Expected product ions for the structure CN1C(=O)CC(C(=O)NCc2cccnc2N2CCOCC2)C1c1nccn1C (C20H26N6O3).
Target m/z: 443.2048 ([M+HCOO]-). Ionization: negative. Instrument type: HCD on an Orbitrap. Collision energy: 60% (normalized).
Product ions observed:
High: [41.998,44.998,94.029,98.024,164.082,221.104]
Mid: [96.009,96.045,119.061,121.077,123.056,124.040,125.035,139.051,147.056,149.035,177.066,204.077,271.120,274.119]
